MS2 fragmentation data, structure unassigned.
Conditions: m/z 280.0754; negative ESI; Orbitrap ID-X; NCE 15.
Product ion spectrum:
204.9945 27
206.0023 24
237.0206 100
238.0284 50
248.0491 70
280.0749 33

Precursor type [M-H]-; M(neutral) = 280.0754 + 1.0073 = 281.0827 Da.
16 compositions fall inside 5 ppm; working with C12H15N3O3S (-2.6 ppm; RDBE 7).
Reading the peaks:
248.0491 C11H10N3O2S-, loss of methanol (CH4O)
238.0284 C9H8N3O3S-, loss of propene (C3H6)
237.0206 C9H7N3O3S-, loss of C3H7
206.0023 C8H4N3O2S-, loss of C4H10O
204.9945 C8H3N3O2S-, loss of C4H11O
Thus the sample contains Ricobendazole (C12H15N3O3S), drawn as CCC[S+]([O-])c1ccc2nc(NC(=O)OC)[nH]c2c1.
